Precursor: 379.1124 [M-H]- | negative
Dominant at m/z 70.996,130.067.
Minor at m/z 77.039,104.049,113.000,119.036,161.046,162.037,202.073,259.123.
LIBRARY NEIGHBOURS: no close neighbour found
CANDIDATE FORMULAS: C21H20N2O3S (+0.6 ppm), C14H14F6N6 (+3.3 ppm), C15H22F2N2O5S (-5.5 ppm), C13H27F2O6PS (-9.8 ppm); 146 CHNOPSFCl formulas within 10 ppm
FORMULA: C21H20N2O3S
PRECURSOR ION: C21H19N2O3S-
FRAGMENTS: 130.067 C9H8N-
SMILES: Cc1ccc(-c2nc(CC(=O)NCc3cccc(C(=O)O)c3)cs2)c(C)c1
INSTRUMENT: Bruker timsTOF Pro 2
COLLISION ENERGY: 60 eV
CCS: 189.9
